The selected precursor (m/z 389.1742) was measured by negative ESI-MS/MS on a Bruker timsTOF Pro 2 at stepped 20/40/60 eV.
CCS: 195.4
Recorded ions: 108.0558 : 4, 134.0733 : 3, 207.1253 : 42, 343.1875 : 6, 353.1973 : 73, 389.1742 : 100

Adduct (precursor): [M+Cl]-. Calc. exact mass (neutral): 354.2056. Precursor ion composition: C20H26ClN4O2-. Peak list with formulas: 353.1973 C20H25N4O2-, 207.1253 C10H15N4O-, 108.0558 C5H6N3-. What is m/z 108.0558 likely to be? C5H6N3-. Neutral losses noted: ClH (hydrogen chloride) to 353.1973. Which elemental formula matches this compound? C20H26N4O2. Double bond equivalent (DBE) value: 10. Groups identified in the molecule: amide, aniline nitrogen, benzene ring, pyrimidine. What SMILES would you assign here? Cc1nccc(NC2COCCC2NC(=O)CCc2ccccc2C)n1.
